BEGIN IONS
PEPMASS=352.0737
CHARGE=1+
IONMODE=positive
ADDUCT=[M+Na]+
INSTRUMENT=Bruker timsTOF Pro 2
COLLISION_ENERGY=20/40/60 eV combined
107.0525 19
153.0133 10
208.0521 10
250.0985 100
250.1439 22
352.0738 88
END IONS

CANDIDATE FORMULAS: C7H15F4N3O7 (-0.4 ppm), C15H20ClNO3S (-2.3 ppm), C11H22Cl2N3O2P (+5.5 ppm), C13H17ClFN5S (-9.9 ppm), C10H20ClN3O5S (+9.9 ppm); 71 CHNOPSFCl formulas within 10 ppm
FORMULA: C15H20ClNO3S
RDBE: 6
GROUPS: amide; sulfone; benzene ring; aryl chloride
SMILES: C1CC1N(C(=O)c1ccc(C)cc1Cl)C(C)CS(C)(=O)=O
